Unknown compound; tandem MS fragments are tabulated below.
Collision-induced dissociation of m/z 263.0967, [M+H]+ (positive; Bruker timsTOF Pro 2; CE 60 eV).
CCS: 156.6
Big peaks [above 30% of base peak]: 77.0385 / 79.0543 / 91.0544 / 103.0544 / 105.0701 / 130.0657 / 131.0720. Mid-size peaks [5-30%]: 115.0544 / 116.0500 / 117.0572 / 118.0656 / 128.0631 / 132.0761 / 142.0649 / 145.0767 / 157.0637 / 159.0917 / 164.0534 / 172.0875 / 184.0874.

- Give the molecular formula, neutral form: C12H14N4OS
- What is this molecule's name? 2-{[4-(2,4-dimethylphenyl)-4H-1,2,4-triazol-3-yl]sulfanyl}acetamide
- Give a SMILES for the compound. Cc1ccc(-n2cnnc2SCC(N)=O)c(C)c1
